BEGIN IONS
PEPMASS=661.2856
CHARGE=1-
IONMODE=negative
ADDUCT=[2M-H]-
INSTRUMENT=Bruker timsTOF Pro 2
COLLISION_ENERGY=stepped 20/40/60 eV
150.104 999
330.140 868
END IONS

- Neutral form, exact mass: 331.1467
- Top-ranked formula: C16H21N5OS
- Putative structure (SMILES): c1cnc(C2CCN(C(=O)Nc3nc(C4CCC4)cs3)CC2)[nH]1
